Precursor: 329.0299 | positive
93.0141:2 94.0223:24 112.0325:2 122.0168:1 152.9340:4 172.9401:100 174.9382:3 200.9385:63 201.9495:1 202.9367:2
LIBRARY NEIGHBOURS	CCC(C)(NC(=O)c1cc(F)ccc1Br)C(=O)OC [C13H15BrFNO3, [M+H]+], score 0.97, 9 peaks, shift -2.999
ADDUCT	[M+H]+
FORMULA	C13H14BrFN2O2
PRECURSOR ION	C13H15BrFN2O2+
RDBE	7
SMILES	CC1CN(C(=O)c2ccc(F)cc2Br)CC1C(N)=O
INSTRUMENT	Bruker timsTOF Pro 2
COLLISION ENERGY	60 eV
CCS	160.1
